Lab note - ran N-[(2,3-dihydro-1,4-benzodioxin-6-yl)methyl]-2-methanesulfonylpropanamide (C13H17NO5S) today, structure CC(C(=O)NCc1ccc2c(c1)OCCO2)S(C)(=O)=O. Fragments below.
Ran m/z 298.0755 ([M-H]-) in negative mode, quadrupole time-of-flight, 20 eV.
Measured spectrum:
107.0173[1000], 78.9865[114], 91.9935[55], 298.0736[52].
